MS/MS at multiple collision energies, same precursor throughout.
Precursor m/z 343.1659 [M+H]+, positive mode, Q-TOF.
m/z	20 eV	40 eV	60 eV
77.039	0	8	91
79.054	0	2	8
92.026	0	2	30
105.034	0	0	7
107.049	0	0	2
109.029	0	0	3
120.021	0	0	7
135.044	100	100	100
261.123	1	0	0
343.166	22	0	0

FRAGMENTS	135.044 C8H7O2+, 92.026 C6H4O+, 77.039 C6H5+
FORMULA	C19H22N2O4
SMILES	COc1ccccc1C(=O)N1CCCN(C(=O)c2occc2C)CC1
NAME	1-(2-methoxybenzoyl)-4-(3-methylfuran-2-carbonyl)-1,4-diazepane
